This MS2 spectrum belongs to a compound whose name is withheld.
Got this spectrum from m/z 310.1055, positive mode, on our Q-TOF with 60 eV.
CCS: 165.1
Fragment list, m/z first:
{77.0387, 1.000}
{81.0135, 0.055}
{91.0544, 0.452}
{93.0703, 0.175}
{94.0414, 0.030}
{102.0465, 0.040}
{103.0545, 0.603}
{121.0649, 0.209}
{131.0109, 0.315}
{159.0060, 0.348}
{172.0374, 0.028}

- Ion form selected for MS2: [M+H]+
- Which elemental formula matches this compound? C16H14F3NO2
- Functional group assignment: amide; phenol; benzene ring; aryl fluoride
- Predicted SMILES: c1cc(F)c(F)c(F)c1C(=O)N(C)C(C)c1cccc(O)c1
